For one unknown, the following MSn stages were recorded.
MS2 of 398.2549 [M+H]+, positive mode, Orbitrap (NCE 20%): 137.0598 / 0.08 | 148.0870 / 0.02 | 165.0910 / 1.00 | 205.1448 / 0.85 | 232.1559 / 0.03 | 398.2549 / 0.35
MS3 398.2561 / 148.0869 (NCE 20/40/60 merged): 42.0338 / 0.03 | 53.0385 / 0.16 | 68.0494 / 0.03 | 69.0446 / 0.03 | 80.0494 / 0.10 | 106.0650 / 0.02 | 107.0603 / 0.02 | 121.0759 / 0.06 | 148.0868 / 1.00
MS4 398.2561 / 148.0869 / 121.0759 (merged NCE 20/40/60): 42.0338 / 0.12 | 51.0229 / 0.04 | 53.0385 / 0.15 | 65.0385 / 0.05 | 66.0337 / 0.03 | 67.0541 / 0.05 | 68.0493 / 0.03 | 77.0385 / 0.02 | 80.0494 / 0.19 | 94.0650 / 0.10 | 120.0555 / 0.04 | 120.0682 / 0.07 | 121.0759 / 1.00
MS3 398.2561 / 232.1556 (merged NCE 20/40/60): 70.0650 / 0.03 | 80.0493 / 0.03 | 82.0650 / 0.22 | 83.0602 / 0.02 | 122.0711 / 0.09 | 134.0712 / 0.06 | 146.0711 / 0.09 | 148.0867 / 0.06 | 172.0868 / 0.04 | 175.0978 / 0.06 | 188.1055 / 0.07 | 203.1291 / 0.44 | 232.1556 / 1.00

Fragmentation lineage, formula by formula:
C22H32N5O2+, minus C14H22N2O2 gives C8H10N3+, minus CHN gives C7H9N2+
C22H32N5O2+, minus C10H14O2 gives C12H18N5+
formula: C22H31N5O2
class: Organoheterocyclic compounds > Diazinanes > Piperazines
smiles: CCOc1ccc(CN2CCc3nc(N4CCN(C)CC4)ncc3C2)cc1OC
name: 1-{6-[(4-ETHOXY-3-METHOXYPHENYL)METHYL]-5H,6H,7H,8H-PYRIDO[4,3-D]PYRIMIDIN-2-YL}-4-METHYLPIPERAZINE
